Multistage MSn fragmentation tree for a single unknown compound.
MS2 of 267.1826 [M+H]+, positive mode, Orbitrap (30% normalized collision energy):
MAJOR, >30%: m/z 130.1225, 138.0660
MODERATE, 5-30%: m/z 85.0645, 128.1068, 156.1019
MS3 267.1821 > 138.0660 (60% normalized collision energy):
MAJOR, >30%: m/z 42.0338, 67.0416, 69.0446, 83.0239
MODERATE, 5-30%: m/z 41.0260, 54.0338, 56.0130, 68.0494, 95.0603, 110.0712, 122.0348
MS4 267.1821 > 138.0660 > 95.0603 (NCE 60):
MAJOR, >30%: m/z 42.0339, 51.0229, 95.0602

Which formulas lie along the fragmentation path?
C13H23N4O2+ -(C7H15NO)-> C6H8N3O+ -(CHNO)-> C5H7N2+
1. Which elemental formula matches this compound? C13H22N4O2
2. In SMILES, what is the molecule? CCN(CC1CCCO1)C(=O)Nc1cc(C)nn1C
